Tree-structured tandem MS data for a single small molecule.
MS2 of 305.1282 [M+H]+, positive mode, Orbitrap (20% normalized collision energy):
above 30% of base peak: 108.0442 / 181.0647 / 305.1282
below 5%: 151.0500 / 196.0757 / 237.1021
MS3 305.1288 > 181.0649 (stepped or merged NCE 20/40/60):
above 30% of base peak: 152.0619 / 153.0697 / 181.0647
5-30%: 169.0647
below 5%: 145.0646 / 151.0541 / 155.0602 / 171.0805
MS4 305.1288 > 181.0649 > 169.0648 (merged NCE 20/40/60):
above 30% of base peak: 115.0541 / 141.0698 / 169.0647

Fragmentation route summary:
C19H17N2O2+ -(C6H8N2O)-> C13H9O+ -(C)-> C12H9O+
Formula: C19H16N2O2
Smiles: CC(=NNC(=O)c1ccc(-c2ccccc2)cc1)c1ccco1
